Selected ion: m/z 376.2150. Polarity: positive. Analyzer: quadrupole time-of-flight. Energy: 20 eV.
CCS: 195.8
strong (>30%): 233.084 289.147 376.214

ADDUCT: [M+H]+
CANDIDATE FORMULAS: C16H27F2N5O3 (-1.3 ppm), C19H26FN5O2 (+1.8 ppm), C19H34FNOS2 (+3.0 ppm), C11H30FN7O4S (+3.5 ppm), C19H35ClNO2P (-4.5 ppm); 43 CHNOPSFCl formulas within 10 ppm
FORMULA: C19H26FN5O2
NAME: 1-tert-butyl-N-[2-(4-fluorophenyl)-2-(morpholin-4-yl)ethyl]-1H-1,2,4-triazole-3-carboxamide
SMILES: CC(C)(C)n1cnc(C(=O)NCC(c2ccc(F)cc2)N2CCOCC2)n1
